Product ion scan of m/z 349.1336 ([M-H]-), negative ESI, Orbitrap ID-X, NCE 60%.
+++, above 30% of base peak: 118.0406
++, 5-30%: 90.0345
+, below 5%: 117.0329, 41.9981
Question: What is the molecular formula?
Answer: C16H22N4O3S
Question: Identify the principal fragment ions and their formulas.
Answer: 118.0406 C6H4N3-
Question: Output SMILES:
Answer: CC1(C)CCCCC1CC(=O)NS(=O)(=O)c1ccc2n[nH]nc2c1
